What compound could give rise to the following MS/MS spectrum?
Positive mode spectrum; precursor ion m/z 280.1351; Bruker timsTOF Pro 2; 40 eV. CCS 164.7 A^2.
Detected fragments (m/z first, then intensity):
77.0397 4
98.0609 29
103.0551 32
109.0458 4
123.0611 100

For [M+H]+ the neutral molecule weighs 280.1351 - 1.0073 = 279.1278.
There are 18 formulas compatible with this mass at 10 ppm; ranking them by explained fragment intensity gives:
C12H19F2NO4 -1.4 ppm, 100%
C15H18FNO3 +2.7 ppm, 100%
C8H15F2N7O2 +8.2 ppm, 100%
Tie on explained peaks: C15H18FNO3 vs C12H19F2NO4. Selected C15H18FNO3 at +2.7 ppm, RDBE 7.
The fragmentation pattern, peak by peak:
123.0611 C8H8F+, loss of C7H11NO3
109.0458 C7H6F+, loss of C8H13NO3; fluorobenzyl
98.0609 C5H8NO+, loss of C10H11FO2
Suggested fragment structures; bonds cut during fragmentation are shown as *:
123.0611 *C(C)c1ccc(F)cc1
109.0458 *C(*)c1ccc(F)cc1
With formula C15H18FNO3, the structure that explains the spectrum is CC(CC(=O)NC1CC(C(=O)O)C1)c1ccc(F)cc1.
